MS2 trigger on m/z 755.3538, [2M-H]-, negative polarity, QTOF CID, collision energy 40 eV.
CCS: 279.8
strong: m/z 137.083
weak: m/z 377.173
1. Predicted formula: C20H22N6O2
2. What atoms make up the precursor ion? C40H43N12O4-
3. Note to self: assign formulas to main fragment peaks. 377.173 C20H21N6O2-; 137.083 C6H9N4-
4. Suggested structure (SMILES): Cc1cccc(Oc2ccc(NC(=O)N3CCC(c4nnc[nH]4)C3)cn2)c1C
